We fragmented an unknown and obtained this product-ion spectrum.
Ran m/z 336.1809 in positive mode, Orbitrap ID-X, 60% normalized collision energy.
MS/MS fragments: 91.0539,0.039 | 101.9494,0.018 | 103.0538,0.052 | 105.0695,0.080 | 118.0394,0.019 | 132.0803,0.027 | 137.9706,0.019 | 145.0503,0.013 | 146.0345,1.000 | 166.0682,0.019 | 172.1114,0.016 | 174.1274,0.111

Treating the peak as [M+H]+ leaves a neutral of 336.1809 - 1.0073 = 335.1736 Da.
Candidates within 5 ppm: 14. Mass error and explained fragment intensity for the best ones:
C19H21N5O -2.9 ppm, 96%
C11H23ClFN9 -3.8 ppm, 80%
C13H25F4NO4 +4.9 ppm, 72%
The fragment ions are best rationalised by C19H21N5O (delta -2.9 ppm, RDBE 12).
Sub-formulas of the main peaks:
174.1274 C12H16N+, loss of C7H6N4O
146.0345 C7H4N3O+, loss of C12H18N2
105.0695 C8H9+, loss of C11H13N5O
103.0538 C8H7+, loss of C11H15N5O
91.0539 C7H7+, loss of C12H15N5O; benzyl/tropylium
We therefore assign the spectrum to O=C(NC(CN1CCCC1)c1ccccc1)c1cnn2ccncc12, a compound of formula C19H21N5O.
